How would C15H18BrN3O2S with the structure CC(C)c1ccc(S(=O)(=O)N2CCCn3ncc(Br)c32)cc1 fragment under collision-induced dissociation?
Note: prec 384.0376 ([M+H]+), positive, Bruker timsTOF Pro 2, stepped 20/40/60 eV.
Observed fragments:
peaks = [(384.0377, 1.000), (200.9900, 0.816), (172.9585, 0.579), (199.9822, 0.454), (145.9478, 0.372), (185.9669, 0.091), (118.9363, 0.085), (122.0711, 0.068), (120.0560, 0.040), (121.0634, 0.035), (173.9788, 0.029), (171.9509, 0.024)]
Collision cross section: 180.3
